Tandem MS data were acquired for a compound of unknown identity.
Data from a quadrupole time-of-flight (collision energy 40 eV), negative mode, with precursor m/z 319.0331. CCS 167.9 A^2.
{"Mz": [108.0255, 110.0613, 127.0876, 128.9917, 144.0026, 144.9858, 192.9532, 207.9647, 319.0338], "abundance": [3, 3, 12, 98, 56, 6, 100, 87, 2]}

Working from [M-H]-: M = 319.0331 + 1.0073 = 320.0404 Da.
formula_candidates=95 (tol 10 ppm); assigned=C12H14ClFN2O3S; error=+1.9 ppm; rdbe=6
Which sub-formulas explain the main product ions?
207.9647 C6H4ClFNO2S-, loss of C6H9NO
192.9532 C6H3ClFO2S-, loss of C6H10N2O
128.9917 C6H3ClF-, loss of C6H10N2O3S
127.0876 C6H11N2O-, loss of C6H2ClFO2S
Substructures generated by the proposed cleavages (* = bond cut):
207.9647 *NS(=O)(=O)c1cc(F)cc(Cl)c1
192.9532 *S(=O)(=O)c1cc(F)cc(Cl)c1
128.9917 *c1cc(F)cc(Cl)c1
127.0876 *NCC1(CC(N)=O)CC1
Taken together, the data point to NC(=O)CC1(CNS(=O)(=O)c2cc(F)cc(Cl)c2)CC1 (C12H14ClFN2O3S).
